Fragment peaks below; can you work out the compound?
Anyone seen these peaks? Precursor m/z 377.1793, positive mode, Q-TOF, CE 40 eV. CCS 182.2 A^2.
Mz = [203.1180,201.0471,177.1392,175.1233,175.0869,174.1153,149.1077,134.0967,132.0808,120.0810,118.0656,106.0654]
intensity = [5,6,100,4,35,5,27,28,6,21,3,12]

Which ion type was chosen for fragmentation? [M+H]+. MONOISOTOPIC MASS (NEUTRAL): 376.1711. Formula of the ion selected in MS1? C19H23F2N4O2+. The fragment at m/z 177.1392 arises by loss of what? C8H6F2N2O2. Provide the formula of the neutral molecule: C19H22F2N4O2. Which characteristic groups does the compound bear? aniline nitrogen, urea, benzene ring, pyridine. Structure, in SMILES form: c1ccc(NC(=O)N2CCCN(c3ccccc3)CC2)c(OCC(F)F)n1. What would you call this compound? N-[2-(2,2-difluoroethoxy)pyridin-3-yl]-4-phenyl-1,4-diazepane-1-carboxamide.
